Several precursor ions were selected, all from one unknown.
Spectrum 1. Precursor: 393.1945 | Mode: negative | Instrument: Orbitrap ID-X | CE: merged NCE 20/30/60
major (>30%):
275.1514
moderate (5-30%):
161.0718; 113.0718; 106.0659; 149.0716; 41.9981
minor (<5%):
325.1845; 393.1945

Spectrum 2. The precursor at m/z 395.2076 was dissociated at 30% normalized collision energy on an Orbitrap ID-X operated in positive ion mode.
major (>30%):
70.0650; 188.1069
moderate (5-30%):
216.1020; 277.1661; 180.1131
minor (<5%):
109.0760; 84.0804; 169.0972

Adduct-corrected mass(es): 394.2018 from 393.1945 as [M-H]-, 394.2003 from 395.2076 as [M+H]+.
Q: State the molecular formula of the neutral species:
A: C22H26N4O3
Q: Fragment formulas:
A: from the [M-H]- precursor, 275.1514 C14H19N4O2-; 161.0718 C9H9N2O-; 149.0716 C8H9N2O-; 113.0718 C5H9N2O-; 106.0659 C7H8N-
Q: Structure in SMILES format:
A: O=C(CCNC(=O)C1CCCN1C(=O)Cc1ccccc1)NCc1cccnc1
